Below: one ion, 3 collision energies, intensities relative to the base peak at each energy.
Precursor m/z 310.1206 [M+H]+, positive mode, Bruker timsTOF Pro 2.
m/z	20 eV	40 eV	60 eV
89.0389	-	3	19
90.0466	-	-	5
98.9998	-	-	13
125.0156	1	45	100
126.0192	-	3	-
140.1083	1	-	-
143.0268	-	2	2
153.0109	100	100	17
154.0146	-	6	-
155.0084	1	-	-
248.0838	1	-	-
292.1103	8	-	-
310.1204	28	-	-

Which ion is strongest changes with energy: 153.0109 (C8H6ClO+) at the low end, 125.0156 (C7H6Cl+) at the high end.
FORMULA: C16H20ClNO3
NAME: 3-[1-(3-chloro-5-methylbenzoyl)piperidin-3-yl]propanoic acid
SMILES: Cc1cc(Cl)cc(C(=O)N2CCCC(CCC(=O)O)C2)c1
